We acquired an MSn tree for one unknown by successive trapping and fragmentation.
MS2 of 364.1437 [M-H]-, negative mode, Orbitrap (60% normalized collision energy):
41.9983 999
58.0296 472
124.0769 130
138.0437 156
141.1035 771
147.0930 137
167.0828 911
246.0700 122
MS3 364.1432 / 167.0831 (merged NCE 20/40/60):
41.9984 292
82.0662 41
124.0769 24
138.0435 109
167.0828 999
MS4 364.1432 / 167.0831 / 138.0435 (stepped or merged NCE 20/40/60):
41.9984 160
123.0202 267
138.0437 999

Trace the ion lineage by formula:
C18H23ClN3O3-, minus C10H12ClNO gives C8H11N2O2-, minus C2H5 gives C6H6N2O2-
{"formula": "C18H24ClN3O3", "smiles": "CNC(=O)C1(NC(=O)CC(NC(C)=O)c2ccc(Cl)cc2)CCCC1"}
